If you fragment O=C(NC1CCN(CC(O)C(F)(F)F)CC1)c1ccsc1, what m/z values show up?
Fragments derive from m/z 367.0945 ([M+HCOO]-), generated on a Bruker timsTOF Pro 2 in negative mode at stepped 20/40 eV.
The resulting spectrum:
251.0865=1000 [C12H15N2O2S-]
321.0903=959 [C13H16F3N2O2S-]
68.9965=56 [CF3-]
322.0982=36
